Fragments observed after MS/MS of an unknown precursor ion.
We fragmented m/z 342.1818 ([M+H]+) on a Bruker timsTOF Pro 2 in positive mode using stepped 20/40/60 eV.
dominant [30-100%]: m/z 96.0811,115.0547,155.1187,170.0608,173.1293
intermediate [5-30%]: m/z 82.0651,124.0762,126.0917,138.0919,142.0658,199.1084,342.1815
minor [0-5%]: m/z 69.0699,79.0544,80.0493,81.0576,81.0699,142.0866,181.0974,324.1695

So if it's [M+H]+, the molecule itself is 342.1818 - 1.0073 = 341.1745 Da.
A 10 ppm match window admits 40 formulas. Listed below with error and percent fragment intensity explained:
C10H25FN7O3P +1.4 ppm, 98%
C19H23N3O3 +1.7 ppm, 99%
C9H21F2N9O3 +2.9 ppm, 85%
Equal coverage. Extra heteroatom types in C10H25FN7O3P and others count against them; C19H23N3O3 stands (+1.7 ppm, RDBE 10).
Taking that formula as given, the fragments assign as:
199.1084 C9H15N2O3+, loss of C10H9N
173.1293 C8H17N2O2+, loss of C11H7NO
170.0608 C11H8NO+, loss of C8H16N2O2
155.1187 C8H15N2O+, loss of C11H9NO2
96.0811 C6H10N+, loss of C13H14N2O3
Answer: 2-[3-hydroxy-1-(5-phenyl-1H-pyrrole-2-carbonyl)piperidin-3-yl]-N-methylacetamide; C19H23N3O3; CNC(=O)CC1(O)CCCN(C(=O)c2ccc(-c3ccccc3)[nH]2)C1
